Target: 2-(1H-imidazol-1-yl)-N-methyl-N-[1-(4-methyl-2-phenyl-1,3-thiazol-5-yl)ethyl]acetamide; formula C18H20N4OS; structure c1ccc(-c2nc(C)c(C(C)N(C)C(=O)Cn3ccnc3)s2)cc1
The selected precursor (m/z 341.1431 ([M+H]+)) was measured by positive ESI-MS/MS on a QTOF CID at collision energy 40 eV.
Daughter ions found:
**s 30-100%** 202.069,140.082
**m 5-30%** 99.027,69.046
**w 0-5%** 188.053,166.098,109.040,95.061,72.045
Collision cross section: 184.4
